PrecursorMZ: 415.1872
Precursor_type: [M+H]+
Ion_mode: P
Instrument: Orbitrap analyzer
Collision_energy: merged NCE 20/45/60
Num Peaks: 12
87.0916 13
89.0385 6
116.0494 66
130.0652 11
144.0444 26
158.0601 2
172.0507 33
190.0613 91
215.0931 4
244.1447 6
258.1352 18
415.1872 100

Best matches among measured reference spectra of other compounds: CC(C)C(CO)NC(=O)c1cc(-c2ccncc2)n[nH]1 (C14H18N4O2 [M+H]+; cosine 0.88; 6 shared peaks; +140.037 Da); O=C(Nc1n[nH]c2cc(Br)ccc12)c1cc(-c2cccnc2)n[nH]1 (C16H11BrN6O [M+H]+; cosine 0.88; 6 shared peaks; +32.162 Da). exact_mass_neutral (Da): 414.1804. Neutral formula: C23H22N6O2. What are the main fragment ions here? 190.0613 C9H8N3O2+; 172.0507 C9H6N3O+; 116.0494 C8H6N+. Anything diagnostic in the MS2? 130.0652 = indolylmethyl (quinolinium). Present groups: amide, benzene ring, pyridine, indole, piperazine, pyrazole. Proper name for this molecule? 2-(1H-INDOL-3-YL)-1-{4-[5-(PYRIDIN-4-YL)-1H-PYRAZOLE-3-CARBONYL]PIPERAZIN-1-YL}ETHAN-1-ONE. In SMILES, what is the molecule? O=C(Cc1c[nH]c2ccccc12)N1CCN(C(=O)c2cc(-c3ccncc3)n[nH]2)CC1.
